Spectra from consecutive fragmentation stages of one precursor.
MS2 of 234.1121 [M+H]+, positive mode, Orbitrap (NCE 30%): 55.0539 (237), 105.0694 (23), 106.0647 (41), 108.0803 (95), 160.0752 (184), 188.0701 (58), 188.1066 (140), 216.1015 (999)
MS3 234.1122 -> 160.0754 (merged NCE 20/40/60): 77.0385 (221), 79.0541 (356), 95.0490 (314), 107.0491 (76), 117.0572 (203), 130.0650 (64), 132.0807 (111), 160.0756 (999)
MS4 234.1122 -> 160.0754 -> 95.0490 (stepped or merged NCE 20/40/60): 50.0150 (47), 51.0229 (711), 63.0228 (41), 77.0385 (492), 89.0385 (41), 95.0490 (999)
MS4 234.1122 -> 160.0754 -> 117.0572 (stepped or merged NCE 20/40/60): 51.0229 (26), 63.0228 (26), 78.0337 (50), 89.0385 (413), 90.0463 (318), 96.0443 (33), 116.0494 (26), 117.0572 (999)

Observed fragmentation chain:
C13H16NO3+ -(C3H6O2)-> C10H10NO+ -(C4H3N)-> C6H7O+
C13H16NO3+ -(C3H6O2)-> C10H10NO+ -(C2H3O)-> C8H7N+
Question: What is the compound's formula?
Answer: C13H15NO3
Question: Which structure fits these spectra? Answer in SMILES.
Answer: Cc1ccc(NC(=O)C2CCC2)cc1C(=O)O
Question: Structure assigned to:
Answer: 5-(Cyclobutanecarboxamido)-2-methylbenzoic acid
